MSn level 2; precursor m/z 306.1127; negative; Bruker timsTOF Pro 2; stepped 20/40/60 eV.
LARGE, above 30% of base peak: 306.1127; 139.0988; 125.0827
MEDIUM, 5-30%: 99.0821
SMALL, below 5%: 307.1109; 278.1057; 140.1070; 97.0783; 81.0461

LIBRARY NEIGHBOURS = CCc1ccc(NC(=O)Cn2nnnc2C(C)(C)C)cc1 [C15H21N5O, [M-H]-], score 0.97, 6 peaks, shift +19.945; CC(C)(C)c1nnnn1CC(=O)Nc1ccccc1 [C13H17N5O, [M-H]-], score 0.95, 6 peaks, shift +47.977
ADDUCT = [M-H]-
NEUTRAL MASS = 307.1200
CANDIDATE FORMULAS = C14H18ClN5O (0.0 ppm), C13H22ClNO5 (+4.3 ppm), C9H20F3N3O3S (+7.3 ppm); 37 CHNOPSFCl formulas within 10 ppm
FORMULA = C14H18ClN5O
FRAGMENTS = 139.0988 C6H11N4-, 125.0827 C5H9N4-
NAME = 2-(5-tert-butyl-1H-1,2,3,4-tetrazol-1-yl)-N-(2-chloro-4-methylphenyl)acetamide
SMILES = Cc1ccc(NC(=O)Cn2nnnc2C(C)(C)C)c(Cl)c1
